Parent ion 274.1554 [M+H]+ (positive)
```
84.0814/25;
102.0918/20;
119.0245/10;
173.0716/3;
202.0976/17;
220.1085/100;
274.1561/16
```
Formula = C15H19N3O2
Fragments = 220.1085 C11H14N3O2+; 202.0976 C11H12N3O+; 119.0245 C6H3N2O+; 102.0918 C5H12NO+; 84.0814 C5H10N+
Smiles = N#Cc1cc(C(=O)N2CCCC(OCC3CC3)C2)c[nH]1
Instrument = Bruker timsTOF Pro 2
Collision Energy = 20 eV
Ccs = 168.1
